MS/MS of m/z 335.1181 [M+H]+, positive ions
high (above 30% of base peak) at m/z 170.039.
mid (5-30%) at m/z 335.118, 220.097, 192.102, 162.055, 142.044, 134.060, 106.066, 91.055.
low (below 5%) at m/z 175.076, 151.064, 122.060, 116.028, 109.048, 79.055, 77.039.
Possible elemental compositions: C11H21ClF2N2O5 (+0.4 ppm), C15H18N4O3S (+2.6 ppm), C9H18ClF3N6O2 (-7.1 ppm), C19H20ClFO2 (-8.3 ppm); 79 CHNOPSFCl formulas within 10 ppm
Determine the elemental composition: C15H18N4O3S
Which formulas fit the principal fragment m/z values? 220.097 C12H14NO3+, 192.102 C11H14NO2+, 170.039 C6H8N3OS+, 162.055 C9H8NO2+, 142.044 C5H8N3S+, 134.060 C8H8NO+, 106.066 C7H8N+, 91.055 C7H7+
Identify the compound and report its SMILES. CC(Sc1nncn1C)C(=O)Nc1ccc2c(c1)OCCCO2
Instrument: Bruker timsTOF Pro 2
CE: stepped 20/40/60 eV
CCS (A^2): 183.2
